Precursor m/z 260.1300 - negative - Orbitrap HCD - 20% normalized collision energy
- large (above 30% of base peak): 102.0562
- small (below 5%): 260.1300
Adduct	[M-H]-
Candidate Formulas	C8H19N7OS (+0.4 ppm), C12H20FNO4 (-1.4 ppm), C15H19NO3 (+3.0 ppm), C13H21F2NS (+3.8 ppm)
Formula	C15H19NO3
Fragments	102.0562 C4H8NO2-
Rdbe	7
Groups	carboxylic acid, amide, benzene ring
Smiles	CCN(CC(=O)O)C(=O)Cc1ccc2c(c1)CCC2
